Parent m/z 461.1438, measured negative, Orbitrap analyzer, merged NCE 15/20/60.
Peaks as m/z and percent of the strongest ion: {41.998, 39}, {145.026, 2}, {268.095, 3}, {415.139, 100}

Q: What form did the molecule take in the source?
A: [M+HCOO]-
Q: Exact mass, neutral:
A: 416.1460
Q: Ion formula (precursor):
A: C22H20F3N4O4-
Q: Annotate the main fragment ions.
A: 415.139 C21H18F3N4O2-; 41.998 CNO-
Q: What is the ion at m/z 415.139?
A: C21H18F3N4O2-
Q: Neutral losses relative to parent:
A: CH2O2 (formic acid from the adduct) to 415.139
Q: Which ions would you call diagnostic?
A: 41.998 = cyanate
Q: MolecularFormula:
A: C21H19F3N4O2
Q: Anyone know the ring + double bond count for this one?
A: 13
Q: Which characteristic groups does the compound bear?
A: amide; benzene ring; pyridine; trifluoromethyl
Q: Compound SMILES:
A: O=C(NC1(c2nc(-c3ccncc3)no2)CCCCC1)c1ccc(C(F)(F)F)cc1
